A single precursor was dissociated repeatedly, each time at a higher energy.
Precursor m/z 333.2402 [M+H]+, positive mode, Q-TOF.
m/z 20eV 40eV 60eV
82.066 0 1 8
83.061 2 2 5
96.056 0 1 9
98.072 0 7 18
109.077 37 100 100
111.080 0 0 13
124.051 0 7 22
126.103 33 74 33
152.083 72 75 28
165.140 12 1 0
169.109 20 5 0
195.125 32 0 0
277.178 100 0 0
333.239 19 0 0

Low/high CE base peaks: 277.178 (C13H21N6O+) / 109.077 (C6H9N2+).
1. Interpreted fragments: 277.178 C13H21N6O+; 195.125 C9H15N4O+; 169.109 C7H13N4O+; 165.140 C10H17N2+; 152.083 C7H10N3O+; 126.103 C6H12N3+; 124.051 C5H6N3O+; 109.077 C6H9N2+
2. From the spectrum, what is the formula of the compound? C17H28N6O
3. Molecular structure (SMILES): CCc1cc(NC(=O)NC(C)c2cn(C(C)(C)C)nc2C)n(C)n1
